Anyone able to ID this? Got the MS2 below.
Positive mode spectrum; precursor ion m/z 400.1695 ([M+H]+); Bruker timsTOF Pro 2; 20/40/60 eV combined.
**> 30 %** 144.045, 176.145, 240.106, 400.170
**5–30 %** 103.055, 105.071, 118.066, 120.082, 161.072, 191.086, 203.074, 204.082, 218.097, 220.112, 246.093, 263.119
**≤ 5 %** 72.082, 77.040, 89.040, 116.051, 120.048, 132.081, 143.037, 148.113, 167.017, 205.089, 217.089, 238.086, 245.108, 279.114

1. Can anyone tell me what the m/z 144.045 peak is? C9H6NO+
2. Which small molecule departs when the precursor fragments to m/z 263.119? C4H11NO2S
3. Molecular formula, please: C21H25N3O3S
4. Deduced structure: O=S(=O)(c1ccc(C(C)NC(=O)c2cc3ccccc3[nH]2)cc1)N(CC)CC
